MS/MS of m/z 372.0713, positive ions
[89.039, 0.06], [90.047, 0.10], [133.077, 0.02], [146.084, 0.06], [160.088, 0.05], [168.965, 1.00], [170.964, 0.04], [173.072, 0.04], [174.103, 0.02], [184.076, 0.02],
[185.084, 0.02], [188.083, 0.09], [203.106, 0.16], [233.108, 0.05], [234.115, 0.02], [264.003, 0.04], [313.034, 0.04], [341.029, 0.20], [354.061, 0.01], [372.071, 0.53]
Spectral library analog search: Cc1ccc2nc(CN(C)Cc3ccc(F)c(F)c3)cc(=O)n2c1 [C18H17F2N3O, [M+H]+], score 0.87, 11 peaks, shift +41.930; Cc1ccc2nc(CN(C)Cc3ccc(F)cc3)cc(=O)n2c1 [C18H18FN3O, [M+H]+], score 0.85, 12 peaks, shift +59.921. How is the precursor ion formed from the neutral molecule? [M+H]+. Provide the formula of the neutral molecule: C18H18BrN3O. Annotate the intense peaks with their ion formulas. 341.029 C17H14BrN2O+, 203.106 C11H13N3O+, 188.083 C10H10N3O+, 168.965 C7H6Br+, 90.047 C7H6+. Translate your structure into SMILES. c1c(C)ccc2nc(CN(C)Cc3ccc(Br)cc3)cc(=O)n12. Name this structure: 2-({[(4-bromophenyl)methyl](methyl)amino}methyl)-7-methyl-4H-pyrido[1,2-a]pyrimidin-4-one. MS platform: Bruker timsTOF Pro 2. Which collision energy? stepped 20/40/60 eV. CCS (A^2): 176.8.
